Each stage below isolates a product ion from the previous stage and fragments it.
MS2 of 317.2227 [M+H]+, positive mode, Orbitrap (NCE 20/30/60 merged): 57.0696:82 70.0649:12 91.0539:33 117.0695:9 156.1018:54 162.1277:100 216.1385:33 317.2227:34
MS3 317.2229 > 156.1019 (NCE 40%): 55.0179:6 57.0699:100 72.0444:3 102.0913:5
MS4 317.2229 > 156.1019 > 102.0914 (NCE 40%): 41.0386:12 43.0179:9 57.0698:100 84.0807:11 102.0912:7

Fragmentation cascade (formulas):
C19H29N2O2+ -(C11H15N)-> C8H14NO2+ -(C3H2O)-> C5H12NO+
Based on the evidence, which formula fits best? C19H28N2O2
Name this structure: N-[3-(2-benzylpyrrolidin-1-yl)-3-oxopropyl]-2,2-dimethylpropanamide
Structural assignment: CC(C)(C)C(=O)NCCC(=O)N1CCCC1Cc1ccccc1
